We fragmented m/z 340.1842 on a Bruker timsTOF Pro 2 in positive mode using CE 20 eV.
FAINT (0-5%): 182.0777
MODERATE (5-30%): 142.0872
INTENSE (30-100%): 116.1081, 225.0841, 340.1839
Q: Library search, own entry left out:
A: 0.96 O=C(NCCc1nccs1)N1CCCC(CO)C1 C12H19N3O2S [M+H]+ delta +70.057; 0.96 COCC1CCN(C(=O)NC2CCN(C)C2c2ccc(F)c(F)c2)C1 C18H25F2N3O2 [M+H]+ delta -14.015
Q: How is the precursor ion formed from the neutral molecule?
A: [M+H]+
Q: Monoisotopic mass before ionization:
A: 339.1758
Q: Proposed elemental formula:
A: C17H23F2N3O2
Q: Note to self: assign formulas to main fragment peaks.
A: 225.0841 C11H11F2N2O+; 142.0872 C7H12NO2+; 116.1081 C6H14NO+
Q: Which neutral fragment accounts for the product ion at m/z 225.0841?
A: C6H13NO
Q: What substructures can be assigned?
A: alcohol; aniline nitrogen; urea; benzene ring; piperidine; pyrrolidine; aryl fluoride
Q: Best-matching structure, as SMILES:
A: O=C(NC1CCN(c2c(F)cccc2F)C1)N1CCC(CO)CC1
Q: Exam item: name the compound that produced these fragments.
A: N-[1-(2,6-difluorophenyl)pyrrolidin-3-yl]-4-(hydroxymethyl)piperidine-1-carboxamide
